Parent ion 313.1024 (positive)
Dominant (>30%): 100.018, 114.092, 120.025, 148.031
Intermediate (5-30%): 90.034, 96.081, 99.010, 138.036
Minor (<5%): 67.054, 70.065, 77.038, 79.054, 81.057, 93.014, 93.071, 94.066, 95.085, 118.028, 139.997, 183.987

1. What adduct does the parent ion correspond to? [M+H]+
2. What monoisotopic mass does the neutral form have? 312.0944
3. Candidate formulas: C14H17FN2O3S (+2.3 ppm), C19H14F2O2 (-3.4 ppm), C12H21ClO7 (-7.9 ppm); 55 CHNOPSFCl formulas within 10 ppm
4. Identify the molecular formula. C14H17FN2O3S
5. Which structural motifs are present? alcohol, nitrile, sulfonamide, benzene ring, piperidine, aryl fluoride
6. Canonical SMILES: CC1CCC(CO)CN1S(=O)(=O)c1cccc(F)c1C#N
7. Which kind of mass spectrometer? Bruker timsTOF Pro 2
8. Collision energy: 60 eV
9. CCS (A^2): 159.0
